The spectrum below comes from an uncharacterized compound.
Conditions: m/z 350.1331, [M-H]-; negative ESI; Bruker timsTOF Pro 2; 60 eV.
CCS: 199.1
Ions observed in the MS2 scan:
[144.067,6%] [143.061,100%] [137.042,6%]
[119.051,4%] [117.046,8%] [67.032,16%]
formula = C20H21N3OS
smiles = CSCc1ccc(C(=O)NC(C)c2ccc(-n3ccnc3)cc2)cc1
